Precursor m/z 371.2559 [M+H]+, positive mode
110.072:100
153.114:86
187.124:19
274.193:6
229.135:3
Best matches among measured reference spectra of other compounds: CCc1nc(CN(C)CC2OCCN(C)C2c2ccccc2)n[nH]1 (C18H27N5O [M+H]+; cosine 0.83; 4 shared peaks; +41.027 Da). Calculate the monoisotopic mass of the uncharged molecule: 370.2481. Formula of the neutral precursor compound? C20H30N6O. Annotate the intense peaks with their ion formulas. 274.193 C16H24N3O+; 187.124 C12H15N2+; 153.114 C7H13N4+; 110.072 C5H8N3+. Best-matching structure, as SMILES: Cc1cccc(N2CCN(C(=O)CN(C)Cc3nnc(C)n3C)CC2)c1C. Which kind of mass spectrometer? Bruker timsTOF Pro 2. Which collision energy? 40 eV. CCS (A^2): 201.8.
